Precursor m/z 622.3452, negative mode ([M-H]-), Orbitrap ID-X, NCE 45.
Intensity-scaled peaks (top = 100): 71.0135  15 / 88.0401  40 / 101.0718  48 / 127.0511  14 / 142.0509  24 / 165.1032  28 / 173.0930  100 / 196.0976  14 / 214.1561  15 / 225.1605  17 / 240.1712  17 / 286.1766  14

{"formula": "C30H49N5O9", "name": "Destruxin D", "smiles": "C(C)C(C)C1NC(=O)C2CCCN2C(=O)C(CC(C)C(=O)O)OC(=O)CCNC(=O)C(C)N(C)C(=O)C(C(C)C)N(C)C1=O", "reported_from": "Metarhizium anisopliae"}
